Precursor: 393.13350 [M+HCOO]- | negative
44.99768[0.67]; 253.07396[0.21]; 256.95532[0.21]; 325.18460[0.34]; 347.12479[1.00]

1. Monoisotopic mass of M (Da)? 348.1353
2. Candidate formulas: C17H21ClN4O2 (0.0 ppm), C20H22F2OS (-1.9 ppm), C22H20O4 (-2.5 ppm), C12H21ClF4N4O (+3.7 ppm), C16H25ClO6 (+3.8 ppm); 41 CHNOPSFCl formulas within 5 ppm
3. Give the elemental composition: C17H21ClN4O2
4. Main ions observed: 253.07396 C13H9N4O2-
5. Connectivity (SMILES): Cc1[nH]ncc1CNC(=O)c1cnc(OC2CCCCC2)c(Cl)c1
6. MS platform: Orbitrap ID-X
7. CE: NCE 15%
